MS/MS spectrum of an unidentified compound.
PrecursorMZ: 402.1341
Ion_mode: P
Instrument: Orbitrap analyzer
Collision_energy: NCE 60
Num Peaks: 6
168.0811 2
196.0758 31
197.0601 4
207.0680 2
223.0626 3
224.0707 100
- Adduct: [M+H]+
- Deduce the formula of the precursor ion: C24H20NO5+
- Elemental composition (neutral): C24H19NO5
- Total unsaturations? 16
- What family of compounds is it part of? Benzenoids / Phenol esters
- Output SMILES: CC(=O)Oc1ccc(C2(c3ccc(OC(C)=O)cc3)C(=O)Nc3ccccc32)cc1
- Molecule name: Oxyphenisatin acetate
